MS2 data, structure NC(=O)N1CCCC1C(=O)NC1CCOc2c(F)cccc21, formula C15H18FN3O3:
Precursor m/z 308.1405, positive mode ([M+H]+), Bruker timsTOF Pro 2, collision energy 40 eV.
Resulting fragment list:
{151.0560, 100} C9H8FO+,
{131.0495, 8} C9H7O+,
{123.0610, 73} C8H8F+,
{113.0715, 31} C5H9N2O+,
{103.0549, 55},
{70.0660, 12} C4H8N+
CCS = 264.2
